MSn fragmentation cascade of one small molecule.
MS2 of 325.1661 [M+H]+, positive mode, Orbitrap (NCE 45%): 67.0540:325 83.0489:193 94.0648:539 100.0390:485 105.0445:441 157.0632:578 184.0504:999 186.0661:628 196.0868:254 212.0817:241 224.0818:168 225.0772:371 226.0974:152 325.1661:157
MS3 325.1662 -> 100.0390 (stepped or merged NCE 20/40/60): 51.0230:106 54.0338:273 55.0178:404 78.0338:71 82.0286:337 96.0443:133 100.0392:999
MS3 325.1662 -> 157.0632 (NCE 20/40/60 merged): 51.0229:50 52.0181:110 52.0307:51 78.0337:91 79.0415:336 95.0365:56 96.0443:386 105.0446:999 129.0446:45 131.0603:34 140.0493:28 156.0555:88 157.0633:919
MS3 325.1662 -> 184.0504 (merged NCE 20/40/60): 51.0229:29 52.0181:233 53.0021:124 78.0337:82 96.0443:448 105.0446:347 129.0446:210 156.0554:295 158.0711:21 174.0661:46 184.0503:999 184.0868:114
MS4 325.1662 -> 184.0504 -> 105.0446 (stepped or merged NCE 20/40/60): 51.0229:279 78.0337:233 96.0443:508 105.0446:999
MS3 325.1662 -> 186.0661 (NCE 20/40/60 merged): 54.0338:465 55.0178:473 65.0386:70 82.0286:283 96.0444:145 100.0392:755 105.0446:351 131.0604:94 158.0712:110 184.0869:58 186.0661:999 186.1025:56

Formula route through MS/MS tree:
C18H21N4O2+ -(C9H14NO2)-> C9H7N3+
C18H21N4O2+ -(C8H15NO)-> C10H6N3O+
C18H21N4O2+ -(C8H13NO)-> C10H8N3O+
1. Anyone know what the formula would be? C18H20N4O2
2. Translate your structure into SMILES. O=C(c1cnc(-c2ccccn2)nc1)N(CC1CCOC1)C1CC1
